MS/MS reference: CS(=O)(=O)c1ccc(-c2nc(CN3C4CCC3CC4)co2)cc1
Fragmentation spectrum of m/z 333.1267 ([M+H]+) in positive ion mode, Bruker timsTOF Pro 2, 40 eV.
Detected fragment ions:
78.985 6%; 81.070 5%; 110.097 2%; 129.058 20%; 130.065 100%; 144.081 4%; 208.043 22%; 236.038 24%; 253.064 2%; 333.127 5%
CCS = 187.9
